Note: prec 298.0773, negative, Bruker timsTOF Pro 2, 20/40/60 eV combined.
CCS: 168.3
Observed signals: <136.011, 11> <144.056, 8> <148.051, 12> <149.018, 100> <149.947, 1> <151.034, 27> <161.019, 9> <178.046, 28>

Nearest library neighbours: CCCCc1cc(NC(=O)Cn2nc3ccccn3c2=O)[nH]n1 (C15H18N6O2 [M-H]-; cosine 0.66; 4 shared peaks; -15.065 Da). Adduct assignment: [M-H]-. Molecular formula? C14H13N5OS. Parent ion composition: C14H12N5OS-. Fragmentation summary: 178.046 C8H8N3S-, 161.019 C8H5N2S-, 151.034 C7H7N2S-, 149.018 C7H5N2S-, 136.011 C6H4N2S-. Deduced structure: N#Cc1c(NC(=O)Nc2cccnc2)sc2c1CCNC2. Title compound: 3-{3-cyano-4H,5H,6H,7H-thieno[2,3-c]pyridin-2-yl}-1-(pyridin-3-yl)urea.
